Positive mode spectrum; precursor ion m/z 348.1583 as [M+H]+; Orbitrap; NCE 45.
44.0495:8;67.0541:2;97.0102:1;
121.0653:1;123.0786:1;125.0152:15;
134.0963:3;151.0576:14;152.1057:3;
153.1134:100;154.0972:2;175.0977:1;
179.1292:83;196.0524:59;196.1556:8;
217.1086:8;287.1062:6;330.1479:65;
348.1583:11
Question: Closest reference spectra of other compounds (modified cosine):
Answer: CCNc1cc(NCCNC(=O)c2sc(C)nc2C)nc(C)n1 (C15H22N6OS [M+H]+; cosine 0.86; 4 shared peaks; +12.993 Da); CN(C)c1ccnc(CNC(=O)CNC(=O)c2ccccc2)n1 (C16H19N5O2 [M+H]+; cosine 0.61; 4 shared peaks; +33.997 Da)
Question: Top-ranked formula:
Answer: C17H22ClN5O
Question: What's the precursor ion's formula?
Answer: C17H23ClN5O+
Question: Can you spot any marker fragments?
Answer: 125.0152 = chlorobenzyl
Question: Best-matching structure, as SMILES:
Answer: Cc1cc(N(C)C)nc(NCCNC(=O)Cc2ccc(Cl)cc2)n1
